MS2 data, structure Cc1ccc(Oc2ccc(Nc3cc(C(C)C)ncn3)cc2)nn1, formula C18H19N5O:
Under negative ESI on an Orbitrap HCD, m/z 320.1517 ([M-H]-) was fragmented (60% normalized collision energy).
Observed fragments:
Big peaks: m/z 227.1065 [C13H13N3O-]
Mid-size peaks: m/z 211.0755 [C12H9N3O-],212.0831 [C12H10N3O-],226.0987 [C13H12N3O-],253.1098
